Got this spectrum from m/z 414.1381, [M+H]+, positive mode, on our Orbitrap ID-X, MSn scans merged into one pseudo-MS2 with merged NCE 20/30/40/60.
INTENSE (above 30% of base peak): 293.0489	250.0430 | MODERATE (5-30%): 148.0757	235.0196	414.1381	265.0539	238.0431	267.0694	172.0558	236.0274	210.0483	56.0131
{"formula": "C22H21ClFN3O2", "fragments": "293.0489 C14H11ClFN2O2+; 250.0430 C13H10ClFNO+; 148.0757 C9H10NO+", "rdbe": "13", "smiles": "Cc1ccc(C)c(NC(=O)N2CCc3c(c(=O)c4ccc(Cl)c(F)c4n3C)C2)c1"}
